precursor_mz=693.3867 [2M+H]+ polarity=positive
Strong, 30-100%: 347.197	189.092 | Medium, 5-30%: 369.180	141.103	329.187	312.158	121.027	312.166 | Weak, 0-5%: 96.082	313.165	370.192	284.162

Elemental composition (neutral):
C19H26N2O4
What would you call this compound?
2-{1-[3-(cyclopentyloxy)benzoyl]-3-hydroxypiperidin-3-yl}acetamide
Resolved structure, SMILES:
NC(=O)CC1(O)CCCN(C(=O)c2cccc(OC3CCCC3)c2)C1
MS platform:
Bruker timsTOF Pro 2
Energy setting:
stepped 20/40/60 eV
Collision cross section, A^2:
259.2
